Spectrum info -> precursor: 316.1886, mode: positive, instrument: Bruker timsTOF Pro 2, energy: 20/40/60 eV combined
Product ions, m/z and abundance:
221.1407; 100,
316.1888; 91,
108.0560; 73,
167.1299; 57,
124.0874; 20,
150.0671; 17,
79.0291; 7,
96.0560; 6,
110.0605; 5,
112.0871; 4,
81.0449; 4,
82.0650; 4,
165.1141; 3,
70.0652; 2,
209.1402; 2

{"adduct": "[M+H]+", "formula": "C15H21N7O", "smiles": "CC(C)c1nnc2n1CCN(C(=O)CCNc1ncccn1)C2"}
